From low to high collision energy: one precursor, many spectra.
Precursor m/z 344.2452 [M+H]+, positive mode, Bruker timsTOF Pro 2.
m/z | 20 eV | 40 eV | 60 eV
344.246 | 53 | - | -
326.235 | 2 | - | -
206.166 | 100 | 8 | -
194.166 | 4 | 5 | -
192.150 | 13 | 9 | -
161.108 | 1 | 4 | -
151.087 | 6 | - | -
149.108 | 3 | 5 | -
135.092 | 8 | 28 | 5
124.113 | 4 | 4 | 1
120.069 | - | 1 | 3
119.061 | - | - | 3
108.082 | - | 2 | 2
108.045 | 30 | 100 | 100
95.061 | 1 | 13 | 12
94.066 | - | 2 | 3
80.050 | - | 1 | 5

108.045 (C6H6NO+) becomes the base peak at high energy, while 206.166 (C12H20N3+) holds that role at low energy.
fragments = 206.166 C12H20N3+; 192.150 C11H18N3+; 135.092 C8H11N2+; 108.045 C6H6NO+; 95.061 C5H7N2+
formula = C19H29N5O
smiles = C(=O)(c1cc[nH]c1C)N(C)CC1CCCN(CC)C1c1cnn(C)c1
